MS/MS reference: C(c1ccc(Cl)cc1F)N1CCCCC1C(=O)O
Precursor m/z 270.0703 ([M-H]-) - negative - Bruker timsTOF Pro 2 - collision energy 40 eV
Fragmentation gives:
108.985:603 (C6H2Cl-); 122.060:25 (C7H8NO-); 128.991:623 (C6H3ClF-); 140.002:999; 140.073:127 (C7H10NO2-); 141.011:162
166.990:203; 190.103:30 (C12H13FN-); 222.069:217 (C12H13ClNO-)
